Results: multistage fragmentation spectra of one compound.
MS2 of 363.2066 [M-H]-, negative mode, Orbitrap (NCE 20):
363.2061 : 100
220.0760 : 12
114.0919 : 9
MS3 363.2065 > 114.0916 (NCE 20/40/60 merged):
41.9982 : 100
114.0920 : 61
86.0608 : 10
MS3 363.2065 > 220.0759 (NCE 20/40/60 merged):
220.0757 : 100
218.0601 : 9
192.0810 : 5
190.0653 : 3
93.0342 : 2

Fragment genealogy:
C23H27N2O2- -(C17H15NO)-> C6H12NO-
C23H27N2O2- -(C8H17NO)-> C15H10NO-
{"formula": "C23H28N2O2", "name": "2-ethyl-N-[2-(1H-indol-3-yl)-2-(4-methoxyphenyl)ethyl]butanamide", "smiles": "CCC(CC)C(=O)NCC(c1ccc(OC)cc1)c1c[nH]c2ccccc12"}
